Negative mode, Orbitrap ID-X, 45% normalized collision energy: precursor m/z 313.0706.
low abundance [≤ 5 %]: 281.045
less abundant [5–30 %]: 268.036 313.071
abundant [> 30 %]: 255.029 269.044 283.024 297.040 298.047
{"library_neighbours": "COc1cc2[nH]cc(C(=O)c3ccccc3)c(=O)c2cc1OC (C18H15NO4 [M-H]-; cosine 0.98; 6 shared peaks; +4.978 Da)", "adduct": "[M-H]-", "neutral_mass": "314.0790", "formula": "C17H14O6", "fragments": "298.047 C16H10O6-; 297.040 C16H9O6-; 283.024 C15H7O6-", "class": "Phenylpropanoids and polyketides / Flavonoids", "np_class": "Shikimates and Phenylpropanoids > Flavonoids", "groups": "phenol, methoxy, benzene ring", "smiles": "COc1cc(O)c2c(=O)cc(-c3ccc(O)c(OC)c3)oc2c1", "name": "Velutin", "reported_from": "Lethedon tannensis, Artemisia gmelinii, Vernonanthura nudiflora, among others"}
